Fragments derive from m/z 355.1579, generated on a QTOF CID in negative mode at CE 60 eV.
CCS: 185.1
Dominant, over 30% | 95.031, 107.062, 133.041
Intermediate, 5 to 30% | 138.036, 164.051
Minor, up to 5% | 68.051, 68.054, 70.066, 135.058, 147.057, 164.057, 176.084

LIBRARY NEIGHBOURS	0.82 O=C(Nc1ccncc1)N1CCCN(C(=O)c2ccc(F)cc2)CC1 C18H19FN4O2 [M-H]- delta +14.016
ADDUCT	[M-H]-
CANDIDATE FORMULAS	C19H21FN4O2 (+0.9 ppm), C13H23F3N4O4 (-5.5 ppm), C17H29N2O2PS (-10.0 ppm); 61 CHNOPSFCl formulas within 10 ppm
FORMULA	C19H21FN4O2
FRAGMENTS	164.051 C9H7FNO-; 138.036 C7H5FNO-; 133.041 C7H5N2O-; 107.062 C6H7N2-; 95.031 C6H4F-; 70.066 C4H8N-
NAME	1-(3-cyclopropyl-1H-pyrazole-4-carbonyl)-4-(4-fluorobenzoyl)-1,4-diazepane
SMILES	O=C(c1ccc(F)cc1)N1CCCN(C(=O)c2c[nH]nc2C2CC2)CC1
